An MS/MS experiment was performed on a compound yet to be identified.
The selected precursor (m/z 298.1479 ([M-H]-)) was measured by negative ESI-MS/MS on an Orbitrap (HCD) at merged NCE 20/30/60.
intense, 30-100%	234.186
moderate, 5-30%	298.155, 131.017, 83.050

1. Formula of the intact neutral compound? C15H25NO3S
2. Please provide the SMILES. CCC(NC(=O)CC1C=CS(=O)(=O)C1)C1CCCCC1
